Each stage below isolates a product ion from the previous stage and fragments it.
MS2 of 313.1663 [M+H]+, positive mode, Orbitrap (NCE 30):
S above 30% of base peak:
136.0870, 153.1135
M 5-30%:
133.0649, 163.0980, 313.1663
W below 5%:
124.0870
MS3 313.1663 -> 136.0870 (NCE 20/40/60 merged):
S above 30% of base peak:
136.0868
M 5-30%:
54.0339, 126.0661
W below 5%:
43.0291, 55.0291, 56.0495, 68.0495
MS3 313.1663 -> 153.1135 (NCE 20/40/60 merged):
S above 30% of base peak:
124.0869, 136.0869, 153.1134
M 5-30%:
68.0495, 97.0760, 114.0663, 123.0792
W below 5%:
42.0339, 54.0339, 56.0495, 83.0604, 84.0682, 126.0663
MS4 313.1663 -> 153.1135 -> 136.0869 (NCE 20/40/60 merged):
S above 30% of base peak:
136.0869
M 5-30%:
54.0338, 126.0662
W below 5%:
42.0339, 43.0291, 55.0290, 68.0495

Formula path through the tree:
C17H21N4O2+ -(C10H11NO2)-> C7H10N3+
C17H21N4O2+ -(C10H8O2)-> C7H13N4+ -(H3N)-> C7H10N3+
Neutral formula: C17H20N4O2
Annotated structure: O=C(NCCc1nnc2n1CCC2)C1CCOc2ccccc21
